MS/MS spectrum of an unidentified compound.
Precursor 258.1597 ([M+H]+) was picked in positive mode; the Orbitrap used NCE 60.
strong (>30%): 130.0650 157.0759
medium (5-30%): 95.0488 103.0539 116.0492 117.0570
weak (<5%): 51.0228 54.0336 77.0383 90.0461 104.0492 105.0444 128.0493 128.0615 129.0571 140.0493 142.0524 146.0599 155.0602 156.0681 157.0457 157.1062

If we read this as [M+H]+, the neutral should be 258.1597 - 1.0073 = 257.1524 Da.
Formula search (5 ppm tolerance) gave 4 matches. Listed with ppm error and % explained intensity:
C15H19N3O -1.5 ppm, 99%
C10H19F4N3 +3.6 ppm, 0%
C8H16FN9 +4.5 ppm, 88%
Anyone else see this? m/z 95.0488 fits C6H7O+ from C15H19N3O but nothing from C8H16FN9.
Formula C15H19N3O matches the most product ion signal (-1.5 ppm, 8 rings plus double bonds).
Fragment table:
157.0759 C10H9N2+, loss of C5H11NO
156.0681 C10H8N2+, loss of C5H12NO
95.0488 C6H7O+, loss of C9H13N3
77.0383 C6H5+, loss of C9H15N3O; phenyl
Likely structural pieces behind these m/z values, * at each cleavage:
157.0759 *Cc1ccn(-c2ccccc2)n1
156.0681 *Cc1ccn(-c2ccccc2)n1
77.0383 *c1ccccc1
The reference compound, OC1CCN(Cc2ccn(-c3ccccc3)n2)CC1, has the formula C15H19N3O.
